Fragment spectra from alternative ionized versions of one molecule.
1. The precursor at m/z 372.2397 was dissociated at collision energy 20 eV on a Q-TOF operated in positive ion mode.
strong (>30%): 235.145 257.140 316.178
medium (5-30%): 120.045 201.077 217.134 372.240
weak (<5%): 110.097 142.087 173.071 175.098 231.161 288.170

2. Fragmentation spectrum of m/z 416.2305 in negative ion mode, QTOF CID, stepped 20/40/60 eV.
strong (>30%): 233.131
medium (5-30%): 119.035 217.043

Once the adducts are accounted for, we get 371.2324 from 372.2397 as [M+H]+; 371.2323 from 416.2305 as [M+HCOO]-.
Molecular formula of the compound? C20H29N5O2
Formula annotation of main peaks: from the [M+H]+ precursor, 316.178 C16H22N5O2+, 257.140 C14H17N4O+, 235.145 C13H19N2O2+, 201.077 C10H9N4O+, 120.045 C7H6NO+
Propose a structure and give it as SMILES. CC(C)(C)n1cc(CNc2ccc(C(=O)N3CCC(CO)CC3)cc2)nn1
